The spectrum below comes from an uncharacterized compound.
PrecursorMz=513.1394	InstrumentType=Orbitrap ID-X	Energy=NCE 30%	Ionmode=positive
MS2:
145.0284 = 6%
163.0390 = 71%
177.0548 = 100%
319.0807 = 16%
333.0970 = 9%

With [M+H-H2O]+ as the ion type, we get M = 513.1394 + 17.0033 = 530.1427.
The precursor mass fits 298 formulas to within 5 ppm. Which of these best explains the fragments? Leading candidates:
C21H23N8O7P -0.1 ppm, 100%
C22H37Cl2O6PS +0.3 ppm, 100%
C22H23ClN8O6 -0.4 ppm, 100%
C22H22F4N4O7 +0.4 ppm, 100%
C26H26O12 +0.5 ppm, 100%
Tied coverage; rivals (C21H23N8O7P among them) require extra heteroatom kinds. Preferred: C26H26O12, +0.5 ppm, RDBE 14.
Formulas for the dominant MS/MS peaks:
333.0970 C17H17O7+, loss of C9H8O4
319.0807 C16H15O7+, loss of C10H10O4
177.0548 C10H9O3+, loss of C16H16O8; feruloyl acylium
163.0390 C9H7O3+, loss of C17H18O8; caffeoyl acylium
145.0284 C9H5O2+, loss of C17H20O9
Interpreted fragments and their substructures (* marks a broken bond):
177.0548 *C(=O)C=Cc1ccc(O)c(OC)c1
163.0390 *C(=O)C=Cc1ccc(O)c(O)c1
The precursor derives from 4-Caffeoyl-5-feruloylquinic acid (C26H26O12), SMILES COc1cc(C=CC(=O)OC2CC(O)(C(=O)O)CC(O)C2OC(=O)C=Cc2ccc(O)c(O)c2)ccc1O.
Classify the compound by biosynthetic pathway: Shikimates and Phenylpropanoids / Phenylpropanoids (C6-C3)
Name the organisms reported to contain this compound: Coffea canephora
